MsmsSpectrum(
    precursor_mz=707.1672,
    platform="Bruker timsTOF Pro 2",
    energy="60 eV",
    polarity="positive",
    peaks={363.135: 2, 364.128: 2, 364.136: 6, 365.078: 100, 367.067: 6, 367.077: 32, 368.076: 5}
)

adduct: [2M+Na]+
formula: C17H15ClN4O2
rdbe: 12
smiles: n1cccn2cc(C(=O)N3CCOC(c4ccccc4Cl)C3)nc12
